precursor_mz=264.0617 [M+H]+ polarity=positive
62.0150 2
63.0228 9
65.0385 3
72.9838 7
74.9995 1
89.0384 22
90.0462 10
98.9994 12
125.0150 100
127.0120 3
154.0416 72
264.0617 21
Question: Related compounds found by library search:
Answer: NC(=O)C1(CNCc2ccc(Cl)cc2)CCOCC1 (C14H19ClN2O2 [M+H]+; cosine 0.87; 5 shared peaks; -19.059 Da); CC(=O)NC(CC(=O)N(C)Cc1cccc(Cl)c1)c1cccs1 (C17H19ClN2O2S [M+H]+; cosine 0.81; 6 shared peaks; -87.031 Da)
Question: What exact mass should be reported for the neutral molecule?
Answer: 263.0535
Question: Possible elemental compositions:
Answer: C17H7F2N (-0.9 ppm), C14H14ClNS (+3.3 ppm), C7H16F2NO3PS (-4.7 ppm); 15 CHNOPSFCl formulas within 5 ppm
Question: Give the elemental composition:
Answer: C14H14ClNS
Question: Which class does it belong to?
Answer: Thienopyridines
Question: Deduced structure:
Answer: Clc1ccccc1CN1CCc2sccc2C1
Question: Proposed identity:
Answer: ticlopidine
Question: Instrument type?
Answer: Orbitrap ID-X, MSn scans merged into one pseudo-MS2
Question: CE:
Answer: NCE 20/30/40/60 merged
